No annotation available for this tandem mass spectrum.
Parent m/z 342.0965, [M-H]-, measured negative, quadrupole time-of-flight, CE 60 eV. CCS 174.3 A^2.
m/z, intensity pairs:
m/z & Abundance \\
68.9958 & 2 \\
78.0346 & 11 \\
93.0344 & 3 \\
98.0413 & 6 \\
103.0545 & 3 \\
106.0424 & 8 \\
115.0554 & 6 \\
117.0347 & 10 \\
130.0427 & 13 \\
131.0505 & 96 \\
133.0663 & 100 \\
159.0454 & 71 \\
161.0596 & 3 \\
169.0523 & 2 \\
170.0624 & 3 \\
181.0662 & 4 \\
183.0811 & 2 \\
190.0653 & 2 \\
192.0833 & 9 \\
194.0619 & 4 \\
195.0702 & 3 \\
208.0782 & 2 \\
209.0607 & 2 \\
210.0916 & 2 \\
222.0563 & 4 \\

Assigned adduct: [M-H]-. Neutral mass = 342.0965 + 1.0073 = 343.1038 Da.
Formula: C16H16F3NO4, +1.8 ppm, RDBE 8 (one of 71 candidates at 10 ppm).
Product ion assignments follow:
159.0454 C10H7O2-, loss of C6H8F3NO2
133.0663 C9H9O-, loss of C7H6F3NO3
131.0505 C9H7O-, loss of C7H8F3NO3
130.0427 C9H6O-, loss of C7H9F3NO3
78.0346 C5H4N-, loss of C11H11F3O4
Assigned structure O=C(C1CCOc2ccccc21)N1CCC(C(=O)O)(C(F)(F)F)C1; molecular formula C16H16F3NO4.
